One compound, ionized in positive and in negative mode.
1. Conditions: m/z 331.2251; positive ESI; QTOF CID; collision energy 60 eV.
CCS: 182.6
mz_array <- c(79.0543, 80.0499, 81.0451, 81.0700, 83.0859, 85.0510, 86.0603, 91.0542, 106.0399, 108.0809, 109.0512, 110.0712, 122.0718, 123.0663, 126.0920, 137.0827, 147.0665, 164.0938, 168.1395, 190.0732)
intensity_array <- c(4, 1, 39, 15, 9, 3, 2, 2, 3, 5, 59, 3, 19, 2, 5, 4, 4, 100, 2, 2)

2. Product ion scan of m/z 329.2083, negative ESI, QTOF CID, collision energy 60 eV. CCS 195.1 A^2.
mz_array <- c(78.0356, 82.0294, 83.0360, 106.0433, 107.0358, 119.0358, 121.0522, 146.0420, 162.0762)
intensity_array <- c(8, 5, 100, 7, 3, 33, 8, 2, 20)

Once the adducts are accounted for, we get 330.2178 from 331.2251 as [M+H]+, 330.2156 from 329.2083 as [M-H]-.
1. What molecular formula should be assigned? C17H26N6O
2. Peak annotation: from the [M-H]- precursor, 82.0294 C4H4NO-, 78.0356 C5H4N-
3. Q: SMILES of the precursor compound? Cc1nc2ncnn2c(NC2CCCC(C(=O)NC(C)C)C2)c1C
4. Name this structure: 3-({5,6-dimethyl-[1,2,4]triazolo[1,5-a]pyrimidin-7-yl}amino)-N-(propan-2-yl)cyclohexane-1-carboxamide
